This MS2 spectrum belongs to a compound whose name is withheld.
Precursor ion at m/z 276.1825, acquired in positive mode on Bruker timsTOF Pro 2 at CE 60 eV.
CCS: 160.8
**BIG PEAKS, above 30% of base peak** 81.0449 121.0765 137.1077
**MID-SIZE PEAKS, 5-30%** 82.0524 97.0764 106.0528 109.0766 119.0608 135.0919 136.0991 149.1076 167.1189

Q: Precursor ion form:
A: [M+H]+
Q: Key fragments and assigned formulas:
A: 167.1189 C9H15N2O+, 149.1076 C9H13N2+, 137.1077 C8H13N2+, 135.0919 C8H11N2+, 121.0765 C7H9N2+, 109.0766 C6H9N2+, 82.0524 C4H6N2+, 81.0449 C4H5N2+
Q: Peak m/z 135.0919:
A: C8H11N2+
Q: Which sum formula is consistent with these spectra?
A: C14H21N5O
Q: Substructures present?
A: secondary amine; imidazole
Q: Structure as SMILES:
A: CCn1ccnc1C1OCCC1CNCc1ncc[nH]1
